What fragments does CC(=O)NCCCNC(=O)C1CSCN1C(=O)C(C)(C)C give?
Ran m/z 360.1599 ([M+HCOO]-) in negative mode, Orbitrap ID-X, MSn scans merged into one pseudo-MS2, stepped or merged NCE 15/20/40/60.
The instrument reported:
314.1540[1.00] C14H24N3O3S-
211.0961[0.66] C9H13N3O3-
58.9959[0.54] C2H3S-
268.1661[0.37] C13H22N3O3-
44.9977[0.34]
157.1345[0.26] C8H17N2O-
199.1451[0.24] C10H19N2O2-
126.0924[0.19] C7H12NO-
